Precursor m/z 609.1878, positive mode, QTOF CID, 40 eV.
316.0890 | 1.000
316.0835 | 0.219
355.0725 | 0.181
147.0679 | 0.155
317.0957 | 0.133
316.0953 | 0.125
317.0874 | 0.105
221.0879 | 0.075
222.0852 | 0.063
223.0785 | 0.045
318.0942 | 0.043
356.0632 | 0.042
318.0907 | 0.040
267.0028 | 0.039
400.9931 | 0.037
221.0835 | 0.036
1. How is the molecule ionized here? [2M+Na]+
2. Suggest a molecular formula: C14H16FN3OS
3. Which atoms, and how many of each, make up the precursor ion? C28H32F2N6NaO2S2+
4. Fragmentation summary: 316.0890 C14H16FN3NaOS+
5. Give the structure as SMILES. Cc1ncc(CN(C)C(=O)NCc2ccccc2F)s1
